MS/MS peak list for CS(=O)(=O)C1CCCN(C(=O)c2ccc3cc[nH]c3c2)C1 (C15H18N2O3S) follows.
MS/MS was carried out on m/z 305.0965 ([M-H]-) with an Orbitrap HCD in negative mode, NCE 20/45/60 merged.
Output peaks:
| m/z | rel. int. | ion |
|---|---|---|
| 41.9981 | 3 | CNO- |
| 63.9620 | 23 | O2S- |
| 78.9854 | 43 | CH3O2S- |
| 115.0423 | 5 | C8H5N- |
| 171.0559 | 7 | C10H7N2O- |
| 185.0715 | 3 | C11H9N2O- |
| 225.1030 | 29 | C14H13N2O- |
| 305.0967 | 100 | C15H17N2O3S- |
